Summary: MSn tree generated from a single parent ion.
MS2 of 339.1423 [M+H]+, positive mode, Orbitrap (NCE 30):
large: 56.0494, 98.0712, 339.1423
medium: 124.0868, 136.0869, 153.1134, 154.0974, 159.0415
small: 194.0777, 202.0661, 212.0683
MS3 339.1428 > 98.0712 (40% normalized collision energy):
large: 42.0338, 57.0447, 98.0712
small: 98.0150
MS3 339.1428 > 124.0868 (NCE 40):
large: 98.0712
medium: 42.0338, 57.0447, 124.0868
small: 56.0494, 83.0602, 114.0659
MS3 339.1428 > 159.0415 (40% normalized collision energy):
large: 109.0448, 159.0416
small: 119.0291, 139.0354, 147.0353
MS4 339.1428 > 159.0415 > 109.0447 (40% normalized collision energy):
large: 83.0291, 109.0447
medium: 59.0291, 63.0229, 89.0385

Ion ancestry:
C16H18F3N4O+ -(C12H10F3NO)-> C4H8N3+
C16H18F3N4O+ -(C10H8F3NO)-> C6H10N3+
C16H18F3N4O+ -(C8H12N4O)-> C8H6F3+ -(CF2)-> C7H6F+
Molecular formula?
C16H17F3N4O
Write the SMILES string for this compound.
Cc1nc(C)n(C2CN(C(=O)Cc3ccccc3C(F)(F)F)C2)n1
